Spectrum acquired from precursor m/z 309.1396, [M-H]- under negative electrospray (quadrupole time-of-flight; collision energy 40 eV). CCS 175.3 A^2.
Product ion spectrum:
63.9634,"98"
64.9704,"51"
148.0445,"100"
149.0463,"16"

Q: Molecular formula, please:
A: C14H22N4O2S
Q: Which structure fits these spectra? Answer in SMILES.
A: O=S(=O)(NC1CCCC1)C1CCCN(c2cnccn2)C1
